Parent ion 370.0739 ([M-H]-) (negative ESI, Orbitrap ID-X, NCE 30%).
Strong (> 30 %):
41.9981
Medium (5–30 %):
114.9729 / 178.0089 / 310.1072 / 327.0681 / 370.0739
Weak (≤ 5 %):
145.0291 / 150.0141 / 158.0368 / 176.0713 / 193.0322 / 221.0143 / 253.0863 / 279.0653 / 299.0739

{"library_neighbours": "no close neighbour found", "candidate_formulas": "C10H16F2N5O6P (+1.5 ppm), C14H24Cl2NO4P (-2.2 ppm), C21H14N3O2P (-3.2 ppm), C10H21Cl2F2N3O5 (-3.9 ppm), C19H17NO5S (-4.2 ppm); 68 CHNOPSFCl formulas within 5 ppm", "formula": "C19H17NO5S", "fragments": "327.0681 C18H15O4S-, 310.1072 C18H16NO4-, 279.0653 C17H11O4-, 178.0089 C9H6O2S-, 150.0141 C8H6OS-, 145.0291 C9H5O2-, 114.9729 C3HNO2S-, 41.9981 CNO-", "class": "Organic oxygen compounds > Organooxygen compounds > Carbonyl compounds", "smiles": "COc1cccc(C(=O)COc2ccc(CC3SC(=O)NC3=O)cc2)c1"}
